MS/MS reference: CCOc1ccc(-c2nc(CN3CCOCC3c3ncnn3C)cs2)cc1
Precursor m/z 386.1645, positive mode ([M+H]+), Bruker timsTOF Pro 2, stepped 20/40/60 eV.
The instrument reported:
# low (<5%)
163.0216	191.0456	275.0857
# mid (5-30%)
70.9950	120.0447	148.0763	190.0326	220.0626	305.1156	386.1650
# high (>30%)
218.0642	303.1171
